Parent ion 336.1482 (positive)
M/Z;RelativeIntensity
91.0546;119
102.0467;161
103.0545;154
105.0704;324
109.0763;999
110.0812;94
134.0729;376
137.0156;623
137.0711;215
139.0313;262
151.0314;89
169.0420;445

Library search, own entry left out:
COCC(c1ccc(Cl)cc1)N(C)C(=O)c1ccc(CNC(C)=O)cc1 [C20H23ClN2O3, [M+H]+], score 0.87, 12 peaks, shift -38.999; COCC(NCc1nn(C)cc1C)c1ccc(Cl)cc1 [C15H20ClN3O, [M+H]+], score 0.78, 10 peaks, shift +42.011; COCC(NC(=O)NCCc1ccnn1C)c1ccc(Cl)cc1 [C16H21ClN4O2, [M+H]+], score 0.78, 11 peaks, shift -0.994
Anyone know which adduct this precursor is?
[M+H]+
Which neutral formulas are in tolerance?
C8H24ClFN7O2P (+2.3 ppm), C15H27ClNO3P (-2.3 ppm), C17H22ClN3O2 (+2.6 ppm), C9H23F2N5O4S (-8.8 ppm), C22H22ClN (-9.4 ppm); 49 CHNOPSFCl formulas within 10 ppm
What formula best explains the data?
C17H22ClN3O2
Which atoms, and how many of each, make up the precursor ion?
C17H23ClN3O2+
Main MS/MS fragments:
169.0420 C9H10ClO+, 137.0156 C8H6Cl+, 109.0763 C6H9N2+
Are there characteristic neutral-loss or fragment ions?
91.0546 = benzyl/tropylium
Putative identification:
N-[1-(4-chlorophenyl)-2-methoxyethyl]-2-(3,5-dimethyl-1H-pyrazol-4-yl)-N-methylacetamide
Enter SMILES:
C(OC)C(c1ccc(Cl)cc1)N(C)C(=O)Cc1c(C)n[nH]c1C
Instrument:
Bruker timsTOF Pro 2
Which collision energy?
40 eV
Collision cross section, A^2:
187.7
